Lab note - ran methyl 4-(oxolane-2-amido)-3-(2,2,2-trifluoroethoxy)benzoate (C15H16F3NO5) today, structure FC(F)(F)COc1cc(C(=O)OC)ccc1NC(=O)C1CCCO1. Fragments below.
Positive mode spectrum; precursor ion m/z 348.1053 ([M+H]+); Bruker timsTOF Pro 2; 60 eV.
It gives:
m/z        Intensität
=====================
71.049     100
135.032    19
178.049    18
108.045    8
136.040    7
107.036    5
106.065    5
77.039     4
